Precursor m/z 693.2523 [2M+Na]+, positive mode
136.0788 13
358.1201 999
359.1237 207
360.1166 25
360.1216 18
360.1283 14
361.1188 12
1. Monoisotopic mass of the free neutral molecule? 335.1304
2. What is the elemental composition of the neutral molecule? C16H21N3O3S
3. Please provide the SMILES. CC(C)n1cccc1C(=O)NCc1ccc(CS(N)(=O)=O)cc1
4. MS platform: Bruker timsTOF Pro 2
5. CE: stepped 20/40/60 eV
6. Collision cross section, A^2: 237.8
